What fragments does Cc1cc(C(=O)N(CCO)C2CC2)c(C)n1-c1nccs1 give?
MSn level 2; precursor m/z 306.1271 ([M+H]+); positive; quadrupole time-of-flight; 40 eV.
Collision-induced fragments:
Mz = [133.0762,136.0217,144.0685,150.0376,164.0168,177.0483,205.0432,207.0405]
RelativeIntensity = [0.05,0.04,0.02,0.06,0.08,0.24,1.00,0.06]
label = ["C8H9N2+","","C9H8N2+","","","C9H9N2S+","C10H9N2OS+",""]
CCS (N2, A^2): 170.4
